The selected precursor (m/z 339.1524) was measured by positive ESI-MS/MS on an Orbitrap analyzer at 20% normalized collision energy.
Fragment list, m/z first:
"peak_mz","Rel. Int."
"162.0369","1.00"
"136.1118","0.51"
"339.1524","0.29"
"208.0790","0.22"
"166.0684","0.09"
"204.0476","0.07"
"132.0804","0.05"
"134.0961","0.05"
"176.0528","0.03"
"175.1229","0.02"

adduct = [M+H]+
neutral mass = 338.1453
precursor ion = C20H23N2OS+
formula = C20H22N2OS
smiles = Cc1cc(C)c(NC(=O)CSc2cn(C)c3ccccc23)c(C)c1
name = N-mesityl-2-((1-methyl-1H-indol-3-yl)thio)acetamide
